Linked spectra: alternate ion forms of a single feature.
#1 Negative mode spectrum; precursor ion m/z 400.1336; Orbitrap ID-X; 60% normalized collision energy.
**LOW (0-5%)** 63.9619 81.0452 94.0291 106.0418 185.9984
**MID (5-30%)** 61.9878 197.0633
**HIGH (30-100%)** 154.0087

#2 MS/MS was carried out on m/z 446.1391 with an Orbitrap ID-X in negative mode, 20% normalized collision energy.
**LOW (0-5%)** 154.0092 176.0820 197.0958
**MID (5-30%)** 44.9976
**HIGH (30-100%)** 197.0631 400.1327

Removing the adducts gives 401.1409 from 400.1336 as [M-H]-; 401.1409 from 446.1391 as [M+HCOO]-.
Question: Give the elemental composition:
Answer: C20H23N3O4S
Question: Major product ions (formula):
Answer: from the [M+HCOO]- precursor, 400.1327 C20H22N3O4S-
Question: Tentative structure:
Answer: CC(C)S(=O)(=O)c1ccc(CC(=O)NCc2ccc(-c3ccnn3C)o2)cc1
